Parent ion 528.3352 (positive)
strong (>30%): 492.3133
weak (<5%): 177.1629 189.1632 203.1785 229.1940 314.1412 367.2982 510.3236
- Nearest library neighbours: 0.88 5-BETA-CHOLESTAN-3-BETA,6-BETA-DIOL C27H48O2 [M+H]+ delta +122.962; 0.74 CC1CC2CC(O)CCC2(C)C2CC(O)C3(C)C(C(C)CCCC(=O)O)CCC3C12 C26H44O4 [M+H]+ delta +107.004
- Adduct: [M+H]+
- Which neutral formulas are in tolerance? C28H49NO6S (-0.3 ppm), C23H50ClN5O4S (+1.4 ppm), C25H50FNO7S (-2.4 ppm), C30H51Cl2NO2 (-3.3 ppm); 55 CHNOPSFCl formulas within 5 ppm
- Top-ranked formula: C28H49NO6S
- What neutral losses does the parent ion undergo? H4O2 (two waters) to 492.3133
- What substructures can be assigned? amide, alcohol, sulfonic acid, steroid-type tetracycle
- State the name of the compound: Tauro-Obeticholic acid
- Deduced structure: CCC1C(O)C2C3CCC(C(C)CCC(=O)NCCS(=O)(=O)O)C3(C)CCC2C2(C)CCC(O)CC12
- MS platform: Orbitrap ID-X
- Which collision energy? NCE 15
